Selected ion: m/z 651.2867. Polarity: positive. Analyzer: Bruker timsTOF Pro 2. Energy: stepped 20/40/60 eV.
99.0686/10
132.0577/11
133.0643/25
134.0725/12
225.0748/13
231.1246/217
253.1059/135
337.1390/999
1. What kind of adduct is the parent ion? [2M+Na]+
2. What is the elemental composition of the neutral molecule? C15H18N6O2
3. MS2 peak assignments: 337.1390 C15H18N6NaO2+; 253.1059 C12H14N4NaO+; 231.1246 C12H15N4O+
4. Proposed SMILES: Cc1noc(C2C(C)OCCN2Cc2cn3cccnc3n2)n1
